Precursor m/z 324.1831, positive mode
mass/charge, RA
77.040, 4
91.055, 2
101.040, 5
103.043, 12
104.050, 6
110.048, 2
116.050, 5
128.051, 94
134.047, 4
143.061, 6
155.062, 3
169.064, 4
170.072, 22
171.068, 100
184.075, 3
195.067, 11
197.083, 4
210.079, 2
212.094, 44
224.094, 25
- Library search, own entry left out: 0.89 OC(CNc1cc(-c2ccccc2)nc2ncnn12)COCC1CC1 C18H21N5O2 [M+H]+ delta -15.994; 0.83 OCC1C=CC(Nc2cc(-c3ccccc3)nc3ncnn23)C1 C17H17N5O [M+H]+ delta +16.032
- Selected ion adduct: [M+H]+
- Monoisotopic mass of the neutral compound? 323.1746
- Which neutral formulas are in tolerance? C14H29NO5S (-2.5 ppm), C18H21N5O (+3.8 ppm), C10H25N7O3S (+5.8 ppm), C17H25NO5 (+7.9 ppm); 20 CHNOPSFCl formulas within 10 ppm
- Based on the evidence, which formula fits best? C18H21N5O
- Give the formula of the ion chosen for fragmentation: C18H22N5O+
- Fragment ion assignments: 224.094 C12H10N5+, 212.094 C11H10N5+, 197.083 C11H9N4+, 195.067 C11H7N4+, 171.068 C9H7N4+, 134.047 C5H4N5+, 77.040 C6H5+
- SMILES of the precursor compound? CC1CC(CO)CCN1c1cc(-c2ccccc2)nc2ncnn12
- Instrument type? Bruker timsTOF Pro 2
- CE: 60 eV
- CCS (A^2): 181.1
